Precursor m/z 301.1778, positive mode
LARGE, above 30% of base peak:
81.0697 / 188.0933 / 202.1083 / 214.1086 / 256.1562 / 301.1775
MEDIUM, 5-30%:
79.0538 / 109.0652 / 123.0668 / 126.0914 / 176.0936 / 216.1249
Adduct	[M+H]+
Neutral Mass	300.1699
Formula	C15H20N6O
Precursor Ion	C15H21N6O+
Fragments	256.1562 C14H18N5+, 188.0933 C9H10N5+, 81.0697 C6H9+
Groups	amide, piperidine, imidazole
Smiles	Cc1nccn1-c1cncc(N2CC(C(N)=O)CCC2C)n1
Instrument	Bruker timsTOF Pro 2
Collision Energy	40 eV
Ccs	173.9
